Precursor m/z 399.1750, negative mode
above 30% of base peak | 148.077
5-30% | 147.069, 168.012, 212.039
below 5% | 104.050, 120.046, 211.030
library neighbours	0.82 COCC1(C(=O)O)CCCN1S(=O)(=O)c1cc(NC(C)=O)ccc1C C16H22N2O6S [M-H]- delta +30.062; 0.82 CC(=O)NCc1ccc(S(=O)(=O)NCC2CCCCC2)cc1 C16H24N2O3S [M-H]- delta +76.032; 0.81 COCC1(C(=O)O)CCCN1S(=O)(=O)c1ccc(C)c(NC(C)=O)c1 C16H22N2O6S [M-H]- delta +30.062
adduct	[M-H]-
neutral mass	400.1821
candidate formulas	C22H28N2O3S (+0.5 ppm), C19H35ClF2S2 (-3.5 ppm), C19H38Cl2S2 (+7.7 ppm), C16H33O9P (-9.9 ppm); 107 CHNOPSFCl formulas within 10 ppm
formula	C22H28N2O3S
smiles	CC(=O)NCc1ccc(S(=O)(=O)NCC2(c3ccccc3)CCCCC2)cc1
instrument	Bruker timsTOF Pro 2
collision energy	60 eV
ccs	204.9
